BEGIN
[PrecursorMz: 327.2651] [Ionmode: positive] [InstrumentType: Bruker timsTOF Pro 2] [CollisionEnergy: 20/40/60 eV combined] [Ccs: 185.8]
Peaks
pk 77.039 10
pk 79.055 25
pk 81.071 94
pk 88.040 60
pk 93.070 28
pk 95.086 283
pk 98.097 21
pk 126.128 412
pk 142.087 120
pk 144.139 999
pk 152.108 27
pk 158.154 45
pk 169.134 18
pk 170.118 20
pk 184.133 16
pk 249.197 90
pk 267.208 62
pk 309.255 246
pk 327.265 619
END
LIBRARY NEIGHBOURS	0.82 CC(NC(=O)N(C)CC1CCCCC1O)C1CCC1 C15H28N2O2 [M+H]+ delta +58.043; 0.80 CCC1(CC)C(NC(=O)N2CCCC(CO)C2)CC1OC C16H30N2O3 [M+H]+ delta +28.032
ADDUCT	[M+H]+
FORMULA	C18H34N2O3
NEUTRAL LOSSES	H2O (water) to 309.255
SMILES	CC(C)OC1CCC(NC(=O)N(C)CC2CCCCC2O)CC1
